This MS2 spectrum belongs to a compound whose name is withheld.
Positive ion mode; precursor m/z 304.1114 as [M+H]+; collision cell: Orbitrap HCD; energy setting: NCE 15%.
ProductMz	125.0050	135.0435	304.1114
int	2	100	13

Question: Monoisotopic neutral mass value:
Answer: 303.1041
Question: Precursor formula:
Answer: C15H18N3O2S+
Question: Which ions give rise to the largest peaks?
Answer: 135.0435 C8H7O2+
Question: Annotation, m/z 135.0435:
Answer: C8H7O2+
Question: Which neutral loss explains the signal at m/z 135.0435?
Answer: C7H11N3S
Question: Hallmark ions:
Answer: 135.0435 = methylenedioxybenzyl or methoxybenzoyl
Question: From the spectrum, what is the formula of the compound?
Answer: C15H17N3O2S
Question: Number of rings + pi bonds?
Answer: 9
Question: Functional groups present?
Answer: secondary amine; thioether; benzene ring; pyrimidine
Question: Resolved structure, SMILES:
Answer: c1cnc(SCCCNCc2ccc3c(c2)OCO3)nc1
Question: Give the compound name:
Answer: N-(1,3-benzodioxol-5-ylmethyl)-N-[3-(2-pyrimidinylsulfanyl)propyl]amine
